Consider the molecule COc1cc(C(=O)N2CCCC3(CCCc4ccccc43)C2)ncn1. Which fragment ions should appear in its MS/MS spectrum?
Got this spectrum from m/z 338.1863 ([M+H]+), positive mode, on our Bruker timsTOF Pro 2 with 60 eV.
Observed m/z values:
82.029,0.07; 91.055,0.58; 103.055,0.02; 105.071,0.04; 109.040,0.17; 115.055,0.37; 117.070,0.35; 127.055,0.21; 128.063,1.00; 129.070,0.57; 131.086,0.35; 137.035,0.04; 141.071,0.07; 142.078,0.09; 143.086,0.16; 155.086,0.02
